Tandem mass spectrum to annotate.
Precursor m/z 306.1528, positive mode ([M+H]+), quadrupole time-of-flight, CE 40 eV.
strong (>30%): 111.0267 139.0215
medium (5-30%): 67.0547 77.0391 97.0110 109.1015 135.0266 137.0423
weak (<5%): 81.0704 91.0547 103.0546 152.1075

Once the [M+H]+ adduct is accounted for, M = 306.1528 - 1.0073 = 305.1455 Da.
Got 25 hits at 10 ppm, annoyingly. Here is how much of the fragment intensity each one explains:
C14H24FNO3S -1.9 ppm, 95%
C17H23NO2S +1.9 ppm, 100%
C10H20FN7OS +6.9 ppm, 100%
C15H22F3NS +9.9 ppm, 55%
Candidate C17H23NO2S preferred (+1.9 ppm, RDBE 7); candidates such as C10H20FN7OS achieve the same coverage only with more heteroatom kinds.
The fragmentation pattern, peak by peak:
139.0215 C7H7OS+, loss of C10H17NO
137.0423 C8H9S+, loss of C9H15NO2
135.0266 C8H7S+, loss of C9H17NO2
111.0267 C6H7S+, loss of C11H17NO2
109.1015 C8H13+, loss of C9H11NO2S
97.0110 C5H5S+, loss of C12H19NO2
67.0547 C5H7+, loss of C12H17NO2S
Fragment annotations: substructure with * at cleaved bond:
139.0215 *C1OCCc2ccsc21
111.0267 *CCc1ccsc1*
109.1015 *CC1CCCC2CC12
97.0110 *Cc1ccsc1*
The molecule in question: N-({bicyclo[4.1.0]heptan-2-yl}methyl)-2-{4H,5H,7H-thieno[2,3-c]pyran-7-yl}acetamide (C17H23NO2S), SMILES C1(CC(=O)NCC2CCCC3CC23)OCCc2ccsc21.
